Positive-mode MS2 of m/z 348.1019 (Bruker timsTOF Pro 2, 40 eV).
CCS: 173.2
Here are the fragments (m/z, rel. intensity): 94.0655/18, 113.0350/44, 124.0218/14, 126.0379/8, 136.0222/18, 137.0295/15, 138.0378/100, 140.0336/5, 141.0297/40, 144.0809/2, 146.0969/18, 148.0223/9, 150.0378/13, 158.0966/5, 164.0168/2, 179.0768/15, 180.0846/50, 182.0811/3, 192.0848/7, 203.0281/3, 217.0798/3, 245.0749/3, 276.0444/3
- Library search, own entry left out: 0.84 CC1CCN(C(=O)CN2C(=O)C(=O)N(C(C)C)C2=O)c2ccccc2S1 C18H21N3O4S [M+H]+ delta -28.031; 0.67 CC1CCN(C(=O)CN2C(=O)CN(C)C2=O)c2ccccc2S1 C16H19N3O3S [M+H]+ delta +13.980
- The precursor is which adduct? [M+H]+
- Which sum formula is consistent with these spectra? C16H17N3O4S
- Functional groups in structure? amide; imide; urea; thioether; benzene ring
- Best-matching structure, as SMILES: CC1CCN(C(=O)CN2C(=O)C(=O)N(C)C2=O)c2ccccc2S1
